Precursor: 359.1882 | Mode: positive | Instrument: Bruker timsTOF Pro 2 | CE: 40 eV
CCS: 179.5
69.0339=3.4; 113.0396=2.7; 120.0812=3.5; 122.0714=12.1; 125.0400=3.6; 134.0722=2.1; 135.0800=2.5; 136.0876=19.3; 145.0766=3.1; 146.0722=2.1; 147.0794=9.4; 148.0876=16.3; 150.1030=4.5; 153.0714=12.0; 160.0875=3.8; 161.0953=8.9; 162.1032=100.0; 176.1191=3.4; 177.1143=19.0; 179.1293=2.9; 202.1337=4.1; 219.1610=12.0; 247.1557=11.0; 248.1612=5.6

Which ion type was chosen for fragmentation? [M+H]+
What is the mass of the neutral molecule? 358.1805
Candidate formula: C19H23FN4O2
Product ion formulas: 247.1557 C13H19N4O+; 153.0714 C9H10FO+; 122.0714 C6H8N3+
The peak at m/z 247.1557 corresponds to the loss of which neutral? C6H5FO
What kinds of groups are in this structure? amide, benzene ring, piperidine, pyrimidine, aryl fluoride
Deduced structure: CC(C)(Oc1ccc(F)cc1)C(=O)N1CCCC(c2ccnc(N)n2)C1
Record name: 1-[3-(2-aminopyrimidin-4-yl)piperidin-1-yl]-2-(4-fluorophenoxy)-2-methylpropan-1-one
